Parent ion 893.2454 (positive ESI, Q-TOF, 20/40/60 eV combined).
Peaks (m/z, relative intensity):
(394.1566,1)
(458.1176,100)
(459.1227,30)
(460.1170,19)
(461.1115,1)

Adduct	[2M+Na]+
Neutral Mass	435.1286
Formula	C20H25N3O4S2
Precursor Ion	C40H50N6NaO8S4+
